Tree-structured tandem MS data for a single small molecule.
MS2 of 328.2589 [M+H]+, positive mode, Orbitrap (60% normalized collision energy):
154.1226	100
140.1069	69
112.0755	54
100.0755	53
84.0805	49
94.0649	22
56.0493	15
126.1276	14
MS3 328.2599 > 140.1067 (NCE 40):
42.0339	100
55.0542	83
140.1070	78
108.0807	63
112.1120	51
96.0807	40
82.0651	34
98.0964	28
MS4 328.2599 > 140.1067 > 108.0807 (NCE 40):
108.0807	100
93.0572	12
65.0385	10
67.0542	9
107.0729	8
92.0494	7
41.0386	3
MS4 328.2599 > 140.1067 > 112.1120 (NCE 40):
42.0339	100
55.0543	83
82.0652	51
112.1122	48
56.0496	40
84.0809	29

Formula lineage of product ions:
C17H34N3O3+ -(C9H20N2O2)-> C8H14NO+ -(CH4O)-> C7H10N+
C17H34N3O3+ -(C9H20N2O2)-> C8H14NO+ -(CO)-> C7H14N+
formula: C17H33N3O3
smiles: CC(C)N1CCC(C(=O)NCC(C)(O)CN2CCOCC2)CC1
